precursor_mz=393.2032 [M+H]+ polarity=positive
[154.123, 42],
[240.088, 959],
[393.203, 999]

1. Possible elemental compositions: C21H24N6O2 (-0.4 ppm), C18H33FN2O2S2 (-2.1 ppm), C12H30ClFN6O5 (+2.3 ppm); 44 CHNOPSFCl formulas within 5 ppm
2. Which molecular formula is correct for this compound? C21H24N6O2
3. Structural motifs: methoxy; urea; pyridine; pyrrolidine; imidazole; pyrazole
4. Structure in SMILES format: C(=O)(Nc1c(-c2cnn(C)c2)nc2ccccn12)N1CC2CC3CC2C1C3OC
5. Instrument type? Orbitrap ID-X
6. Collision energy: NCE 20%
